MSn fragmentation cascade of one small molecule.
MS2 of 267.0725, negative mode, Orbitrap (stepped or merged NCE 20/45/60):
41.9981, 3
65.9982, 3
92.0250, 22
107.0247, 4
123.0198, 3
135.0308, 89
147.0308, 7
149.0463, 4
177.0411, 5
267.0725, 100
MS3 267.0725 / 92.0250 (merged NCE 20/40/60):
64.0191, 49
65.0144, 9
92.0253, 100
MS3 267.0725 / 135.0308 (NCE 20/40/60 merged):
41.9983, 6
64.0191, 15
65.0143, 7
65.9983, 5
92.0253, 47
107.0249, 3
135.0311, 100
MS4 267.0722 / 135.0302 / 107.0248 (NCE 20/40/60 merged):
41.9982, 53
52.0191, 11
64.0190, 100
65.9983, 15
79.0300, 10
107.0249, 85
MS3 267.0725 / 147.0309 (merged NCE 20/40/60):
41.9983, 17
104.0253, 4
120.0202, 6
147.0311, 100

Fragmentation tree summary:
C10H11N4O5-, minus C5H8O4 gives C5H3N4O-
C10H11N4O5-, minus C4H8O4 gives C6H3N4O-
1. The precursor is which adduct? [M-H]-
2. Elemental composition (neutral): C10H12N4O5
3. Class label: Nucleosides, nucleotides, and analogues > Pyrazolo3,4-dpyrimidine glycosides
4. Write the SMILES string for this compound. C1(O)C(O)C(CO)OC1n1ncc2c(O)ncnc21
